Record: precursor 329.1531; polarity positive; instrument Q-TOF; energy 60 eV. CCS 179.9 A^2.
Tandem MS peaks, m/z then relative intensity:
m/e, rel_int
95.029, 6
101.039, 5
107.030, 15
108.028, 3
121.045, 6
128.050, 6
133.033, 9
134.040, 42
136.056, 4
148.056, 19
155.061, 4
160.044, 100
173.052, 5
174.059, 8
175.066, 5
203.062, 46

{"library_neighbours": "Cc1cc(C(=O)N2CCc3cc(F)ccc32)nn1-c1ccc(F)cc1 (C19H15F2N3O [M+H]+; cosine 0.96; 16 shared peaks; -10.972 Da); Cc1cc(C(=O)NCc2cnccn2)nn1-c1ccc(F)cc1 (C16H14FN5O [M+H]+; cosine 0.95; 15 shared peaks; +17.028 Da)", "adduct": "[M+H]+", "formula": "C16H17FN6O", "rdbe": "11", "smiles": "Cc1cc(C(=O)N(C)Cc2nncn2C)nn1-c1ccc(F)cc1"}
